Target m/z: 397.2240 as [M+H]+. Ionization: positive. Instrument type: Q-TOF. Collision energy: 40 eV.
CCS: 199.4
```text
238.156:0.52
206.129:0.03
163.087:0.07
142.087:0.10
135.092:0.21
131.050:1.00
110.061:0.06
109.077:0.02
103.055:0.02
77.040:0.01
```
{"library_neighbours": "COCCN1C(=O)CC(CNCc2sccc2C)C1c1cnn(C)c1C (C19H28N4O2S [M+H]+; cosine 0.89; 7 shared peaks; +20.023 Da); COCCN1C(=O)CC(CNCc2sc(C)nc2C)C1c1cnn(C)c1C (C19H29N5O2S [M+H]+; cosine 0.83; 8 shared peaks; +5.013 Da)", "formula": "C22H28N4O3", "precursor_ion": "C22H29N4O3+", "fragments": "238.156 C12H20N3O2+; 135.092 C8H11N2+; 131.050 C9H7O+", "groups": "lactam; methoxy; secondary amine; benzene ring; furan; pyrazole", "smiles": "C1(=O)CC(CNCc2cc3ccccc3o2)C(c2cnn(C)c2C)N1CCOC"}
